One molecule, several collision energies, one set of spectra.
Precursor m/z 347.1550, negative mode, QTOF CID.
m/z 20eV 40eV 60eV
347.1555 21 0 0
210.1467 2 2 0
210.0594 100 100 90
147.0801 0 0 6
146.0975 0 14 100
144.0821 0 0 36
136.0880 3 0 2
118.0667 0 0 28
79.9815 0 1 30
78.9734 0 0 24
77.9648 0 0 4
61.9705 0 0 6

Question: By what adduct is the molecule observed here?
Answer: [M-H]-
Question: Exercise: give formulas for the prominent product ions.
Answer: 210.0594 C10H12NO2S-, 79.9815 H2NO2S-, 78.9734 HNO2S-
Question: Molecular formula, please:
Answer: C17H24N4O2S
Question: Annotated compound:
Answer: N-[2-methyl-1-(5-methyl-4H-1,2,4-triazol-3-yl)propyl]-5,6,7,8-tetrahydronaphthalene-2-sulfonamide
Question: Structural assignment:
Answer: Cc1nnc(C(NS(=O)(=O)c2ccc3c(c2)CCCC3)C(C)C)[nH]1
